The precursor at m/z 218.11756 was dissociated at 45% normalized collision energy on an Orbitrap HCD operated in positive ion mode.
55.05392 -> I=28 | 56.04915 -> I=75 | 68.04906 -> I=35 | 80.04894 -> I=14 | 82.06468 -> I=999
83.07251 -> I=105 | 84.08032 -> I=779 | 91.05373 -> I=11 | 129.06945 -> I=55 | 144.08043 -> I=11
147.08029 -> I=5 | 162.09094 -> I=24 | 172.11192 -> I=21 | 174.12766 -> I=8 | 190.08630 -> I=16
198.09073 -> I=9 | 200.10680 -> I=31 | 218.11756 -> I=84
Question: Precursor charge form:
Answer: [M+H]+
Question: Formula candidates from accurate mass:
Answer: C13H15NO2 (0.0 ppm), C6H15N7S (-3.1 ppm), C8H16ClN5 (+4.0 ppm)
Question: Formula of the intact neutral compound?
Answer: C13H15NO2
Question: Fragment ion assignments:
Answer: 84.08032 C5H10N+, 83.07251 C5H9N+, 82.06468 C5H8N+
Question: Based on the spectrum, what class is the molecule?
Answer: Organoheterocyclic compounds > Indolizidines
Question: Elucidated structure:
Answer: O=C1C=C2C=CC3CC2(O1)C1CCCCN31
